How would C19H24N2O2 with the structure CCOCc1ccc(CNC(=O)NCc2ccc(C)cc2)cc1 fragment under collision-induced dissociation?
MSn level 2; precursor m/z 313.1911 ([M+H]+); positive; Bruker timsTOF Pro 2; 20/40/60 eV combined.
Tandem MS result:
strong (>30%): 105.070 [C8H9+] 267.150 [C17H19N2O+]
medium (5-30%): 77.039 [C6H5+] 79.055 [C6H7+] 91.054 [C7H7+] 93.070 [C7H9+] 103.055 [C8H7+] 120.081 [C8H10N+] 149.096 [C10H13O+] 224.144
Ion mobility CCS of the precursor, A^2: 181.8
